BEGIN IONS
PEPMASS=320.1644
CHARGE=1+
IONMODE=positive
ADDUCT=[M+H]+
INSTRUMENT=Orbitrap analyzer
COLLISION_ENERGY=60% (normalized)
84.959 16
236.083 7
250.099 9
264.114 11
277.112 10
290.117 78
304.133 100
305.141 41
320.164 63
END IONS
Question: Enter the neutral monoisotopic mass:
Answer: 319.1572
Question: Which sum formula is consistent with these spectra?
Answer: C21H21NO2
Question: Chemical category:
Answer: Benzenoids / Phenanthrenes and derivatives
Question: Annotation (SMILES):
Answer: Cc1nc2c(o1)c1c3c(ccc1c1occ(C)c21)C(C)(C)CCC3
Question: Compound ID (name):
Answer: Neosalvianen
Question: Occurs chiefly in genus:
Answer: Salvia
